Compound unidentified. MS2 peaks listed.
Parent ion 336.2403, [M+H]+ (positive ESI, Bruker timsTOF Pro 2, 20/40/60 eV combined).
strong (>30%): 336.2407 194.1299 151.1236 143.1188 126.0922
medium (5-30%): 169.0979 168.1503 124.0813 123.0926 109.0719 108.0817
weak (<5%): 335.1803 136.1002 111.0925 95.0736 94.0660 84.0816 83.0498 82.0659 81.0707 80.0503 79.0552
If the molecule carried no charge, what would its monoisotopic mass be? 335.2321. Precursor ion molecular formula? C17H30N5O2+. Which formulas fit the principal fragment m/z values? 194.1299 C10H16N3O+; 151.1236 C9H15N2+; 143.1188 C7H15N2O+; 126.0922 C7H12NO+; 123.0926 C7H11N2+. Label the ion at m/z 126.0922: C7H12NO+. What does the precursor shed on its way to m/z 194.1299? C7H14N2O. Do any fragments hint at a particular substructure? 84.0816 = tetrahydropyridinium (piperidine type). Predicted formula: C17H29N5O2. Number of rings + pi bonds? 6. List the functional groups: amide; urea; piperidine; pyrazole. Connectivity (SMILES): Cc1nn(C)c(C)c1CC(C)NC(=O)N1CCCC(CC(N)=O)C1. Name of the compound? 3-(carbamoylmethyl)-N-[1-(1,3,5-trimethyl-1H-pyrazol-4-yl)propan-2-yl]piperidine-1-carboxamide.
